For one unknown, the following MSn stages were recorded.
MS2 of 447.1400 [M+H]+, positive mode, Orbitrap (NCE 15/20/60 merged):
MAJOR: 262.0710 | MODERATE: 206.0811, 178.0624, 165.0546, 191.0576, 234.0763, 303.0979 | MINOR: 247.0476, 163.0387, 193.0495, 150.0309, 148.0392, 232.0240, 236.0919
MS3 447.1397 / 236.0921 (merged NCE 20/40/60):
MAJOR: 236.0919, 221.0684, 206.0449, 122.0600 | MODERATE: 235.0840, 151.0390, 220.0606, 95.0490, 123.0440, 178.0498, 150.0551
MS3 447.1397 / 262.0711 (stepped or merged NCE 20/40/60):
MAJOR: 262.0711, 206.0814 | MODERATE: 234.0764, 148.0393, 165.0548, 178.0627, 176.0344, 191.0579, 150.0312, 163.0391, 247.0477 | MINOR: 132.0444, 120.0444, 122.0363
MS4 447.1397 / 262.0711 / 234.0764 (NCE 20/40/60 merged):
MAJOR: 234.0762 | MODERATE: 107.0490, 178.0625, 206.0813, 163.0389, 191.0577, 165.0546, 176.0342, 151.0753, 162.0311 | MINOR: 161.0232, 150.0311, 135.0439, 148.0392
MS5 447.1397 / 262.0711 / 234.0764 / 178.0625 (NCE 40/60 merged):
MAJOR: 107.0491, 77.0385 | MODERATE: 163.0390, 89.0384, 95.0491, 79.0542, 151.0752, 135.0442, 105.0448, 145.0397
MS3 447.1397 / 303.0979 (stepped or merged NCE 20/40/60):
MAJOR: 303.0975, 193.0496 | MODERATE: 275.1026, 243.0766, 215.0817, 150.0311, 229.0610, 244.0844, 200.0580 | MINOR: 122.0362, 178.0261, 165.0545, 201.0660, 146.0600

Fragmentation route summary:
C21H23N2O9+, minus C9H9NO5 gives C12H14NO4+
C21H23N2O9+, minus C8H11NO4 gives C13H12NO5+, minus CO gives C12H12NO4+, minus C2H2NO gives C10H10O3+
C21H23N2O9+, minus C6H8O4 gives C15H15N2O5+
{"formula": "C21H22N2O9", "class": "Coumarins and derivatives", "np_class": "Shikimates and Phenylpropanoids / Coumarins / Simple coumarins", "name": "trichodermamide C", "smiles": "COc1ccc2cc(N(C)C(=O)C3=NOC4C(O)C=CC(O)C4(O)C3)c(=O)oc2c1OC", "main_family": "Trichocomaceae"}
